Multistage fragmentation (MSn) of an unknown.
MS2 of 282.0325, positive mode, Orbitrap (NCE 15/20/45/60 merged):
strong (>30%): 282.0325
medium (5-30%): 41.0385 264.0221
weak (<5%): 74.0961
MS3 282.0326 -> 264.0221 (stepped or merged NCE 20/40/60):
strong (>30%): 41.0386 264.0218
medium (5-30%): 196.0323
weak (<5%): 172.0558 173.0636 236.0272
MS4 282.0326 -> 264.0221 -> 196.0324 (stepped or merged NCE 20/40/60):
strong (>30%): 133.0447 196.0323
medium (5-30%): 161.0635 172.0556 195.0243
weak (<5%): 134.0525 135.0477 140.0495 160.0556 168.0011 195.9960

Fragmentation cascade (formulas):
C13H10ClFNO3+ -(H2O)-> C13H8ClFNO2+ -(C3O2)-> C10H8ClFN+
1. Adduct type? [M+H]+
2. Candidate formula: C13H9ClFNO3
3. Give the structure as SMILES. O=C(O)c1cn(C2CC2)c2cc(Cl)c(F)cc2c1=O
